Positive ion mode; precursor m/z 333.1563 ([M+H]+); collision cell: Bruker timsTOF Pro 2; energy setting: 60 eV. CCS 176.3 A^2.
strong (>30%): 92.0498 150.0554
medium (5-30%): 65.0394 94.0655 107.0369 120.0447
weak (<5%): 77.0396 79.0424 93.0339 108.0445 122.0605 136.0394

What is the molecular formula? C16H20N4O4. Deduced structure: COc1nc(C)ccc1C(=O)N1CC(C)OC(c2nc(C)no2)C1.
